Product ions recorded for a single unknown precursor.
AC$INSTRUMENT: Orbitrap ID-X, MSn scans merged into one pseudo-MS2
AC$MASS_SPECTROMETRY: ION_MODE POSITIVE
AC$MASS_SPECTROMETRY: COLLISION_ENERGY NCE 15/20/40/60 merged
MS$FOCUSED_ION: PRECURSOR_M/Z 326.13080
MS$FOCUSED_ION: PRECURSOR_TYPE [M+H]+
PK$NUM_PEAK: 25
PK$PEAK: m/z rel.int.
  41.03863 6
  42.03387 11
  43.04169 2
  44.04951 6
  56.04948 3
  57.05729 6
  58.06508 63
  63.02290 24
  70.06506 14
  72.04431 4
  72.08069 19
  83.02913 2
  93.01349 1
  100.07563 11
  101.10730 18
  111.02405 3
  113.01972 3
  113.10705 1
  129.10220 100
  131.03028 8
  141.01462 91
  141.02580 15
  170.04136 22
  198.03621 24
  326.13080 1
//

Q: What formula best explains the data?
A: C15H17F2N3O3
Q: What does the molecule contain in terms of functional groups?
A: amide; lactam; benzene ring; piperazine; aryl fluoride
Q: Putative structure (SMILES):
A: CC1CN(C(=O)CNC(=O)c2ccc(F)cc2F)CC(=O)N1C
